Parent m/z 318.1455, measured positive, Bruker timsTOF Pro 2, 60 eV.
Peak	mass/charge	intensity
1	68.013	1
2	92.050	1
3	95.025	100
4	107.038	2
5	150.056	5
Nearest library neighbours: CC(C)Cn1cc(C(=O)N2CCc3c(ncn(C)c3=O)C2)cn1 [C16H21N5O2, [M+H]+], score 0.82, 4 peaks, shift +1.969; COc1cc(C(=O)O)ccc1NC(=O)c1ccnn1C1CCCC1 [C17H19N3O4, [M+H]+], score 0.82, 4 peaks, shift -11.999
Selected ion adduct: [M+H]+
Which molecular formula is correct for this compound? C16H19N3O4
Proposed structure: COc1cc(NC(=O)c2cnn(C(C)(C)C)c2)ccc1C(=O)O
